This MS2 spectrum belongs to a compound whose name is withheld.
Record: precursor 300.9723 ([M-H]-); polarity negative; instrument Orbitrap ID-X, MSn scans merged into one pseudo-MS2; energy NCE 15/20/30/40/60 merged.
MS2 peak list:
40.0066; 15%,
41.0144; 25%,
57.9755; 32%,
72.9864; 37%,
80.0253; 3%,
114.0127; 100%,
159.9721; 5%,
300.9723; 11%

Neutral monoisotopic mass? 301.9796. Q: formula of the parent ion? C10H7Cl2N4OS-. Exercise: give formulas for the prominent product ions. 159.9721 C6H4Cl2N-; 114.0127 C3H4N3S-; 41.0144 CHN2-; 40.0066 CN2-. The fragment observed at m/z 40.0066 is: CN2-. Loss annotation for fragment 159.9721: C4H3N3OS. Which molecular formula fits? C10H8Cl2N4OS. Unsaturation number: 8. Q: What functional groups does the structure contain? urea; benzene ring; aryl chloride. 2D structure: Cc1nnc(NC(=O)Nc2ccc(Cl)c(Cl)c2)s1.
